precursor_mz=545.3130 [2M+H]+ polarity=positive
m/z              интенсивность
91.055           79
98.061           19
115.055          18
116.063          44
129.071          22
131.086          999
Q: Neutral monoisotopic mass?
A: 272.1525
Q: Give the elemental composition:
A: C16H20N2O2
Q: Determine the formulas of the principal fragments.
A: 131.086 C10H11+; 116.063 C9H8+; 91.055 C7H7+
Q: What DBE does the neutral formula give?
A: 8
Q: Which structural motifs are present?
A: amide; lactam; benzene ring
Q: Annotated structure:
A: O=C1CCCC(C(=O)NCc2ccc(C3CC3)cc2)N1
Q: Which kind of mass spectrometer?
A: Bruker timsTOF Pro 2
Q: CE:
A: 60 eV
Q: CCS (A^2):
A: 223.8
